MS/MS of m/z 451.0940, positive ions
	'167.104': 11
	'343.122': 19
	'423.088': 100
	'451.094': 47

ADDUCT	[M+H]+
FORMULA	C17H16FN6O6P
CLASS	Pyridines and derivatives / Phenylpyridines
SMILES	Cn1nnc(-c2ccc(-c3ccc(N4CC(COP(=O)(O)O)OC4=O)cc3F)cn2)n1
NAME	Tedizolid phosphate
INSTRUMENT	Orbitrap ID-X
COLLISION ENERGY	NCE 20%
